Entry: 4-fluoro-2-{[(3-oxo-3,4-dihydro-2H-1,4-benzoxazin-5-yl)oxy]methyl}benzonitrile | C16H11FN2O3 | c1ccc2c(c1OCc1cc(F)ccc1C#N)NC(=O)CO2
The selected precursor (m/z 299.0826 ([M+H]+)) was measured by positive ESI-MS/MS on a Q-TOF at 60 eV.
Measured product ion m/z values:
Large (30-100%): 107.030 [C7H4F+], 134.041 [C8H5FN+], 136.040
Medium (5-30%): 80.049 [C5H6N+], 108.025, 134.038
